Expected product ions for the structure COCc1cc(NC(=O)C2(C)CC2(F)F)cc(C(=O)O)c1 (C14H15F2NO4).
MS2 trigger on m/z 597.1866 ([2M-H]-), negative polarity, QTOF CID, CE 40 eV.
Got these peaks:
[190.0515, 7] <C10H8NO3->
[234.0933, 21] <C13H13FNO2->
[258.0775, 2] <C14H12NO4->
[298.0900, 100] <C14H14F2NO4->
Collision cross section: 246.6
